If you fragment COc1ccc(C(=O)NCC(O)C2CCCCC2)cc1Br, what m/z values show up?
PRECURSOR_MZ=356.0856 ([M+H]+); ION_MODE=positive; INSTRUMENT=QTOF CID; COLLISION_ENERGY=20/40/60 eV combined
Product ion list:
(212.9552,100) C8H6BrO2+
(78.0464,18) C6H6+
(338.0749,13) C16H21BrNO2+
(154.9495,12) C6H4Br+
(169.9366,8) C6H3BrO+
(356.0854,8) C16H23BrNO3+
(184.9597,8) C7H6BrO+
(126.1282,7) C8H16N+
(109.1013,5) C8H13+
(77.0385,4) C6H5+
(229.9817,4) C8H9BrNO2+
(67.0544,3) C5H7+
CCS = 180.5
